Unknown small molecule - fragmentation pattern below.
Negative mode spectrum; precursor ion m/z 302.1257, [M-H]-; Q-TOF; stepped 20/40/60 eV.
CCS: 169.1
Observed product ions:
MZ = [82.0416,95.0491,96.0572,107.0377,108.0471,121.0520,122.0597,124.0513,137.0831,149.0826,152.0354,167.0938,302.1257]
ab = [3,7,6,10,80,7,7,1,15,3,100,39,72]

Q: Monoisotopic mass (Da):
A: 303.1331
Q: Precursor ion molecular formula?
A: C14H16N5O3-
Q: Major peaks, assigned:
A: 167.0938 C7H11N4O-, 137.0831 C6H9N4-, 122.0597 C7H8NO-, 121.0520 C5H5N4-, 108.0471 C6H6NO-, 96.0572 C4H6N3-, 82.0416 C3H4N3-
Q: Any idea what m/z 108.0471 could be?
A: C6H6NO-
Q: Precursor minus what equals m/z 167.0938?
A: C7H5NO2
Q: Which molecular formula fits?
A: C14H17N5O3
Q: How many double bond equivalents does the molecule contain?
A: 9
Q: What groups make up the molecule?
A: amide; phenol; pyridine; morpholine
Q: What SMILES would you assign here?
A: Cc1n[nH]c(C2CN(C(=O)c3cncc(C)c3O)CCO2)n1
